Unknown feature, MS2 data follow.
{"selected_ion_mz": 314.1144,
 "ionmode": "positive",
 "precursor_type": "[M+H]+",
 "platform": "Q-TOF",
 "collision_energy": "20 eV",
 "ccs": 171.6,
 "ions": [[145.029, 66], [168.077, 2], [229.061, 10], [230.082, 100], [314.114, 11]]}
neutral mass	313.1063
precursor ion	C16H16N3O4+
fragments	230.082 C13H12NO3+, 145.029 C9H5O2+
formula	C16H15N3O4
rdbe	11
groups	amide; benzene ring; morpholine; furan
smiles	Cc1nnc(C2COCCN2C(=O)c2cc3ccccc3o2)o1
name	4-(1-benzofuran-2-carbonyl)-3-(5-methyl-1,3,4-oxadiazol-2-yl)morpholine
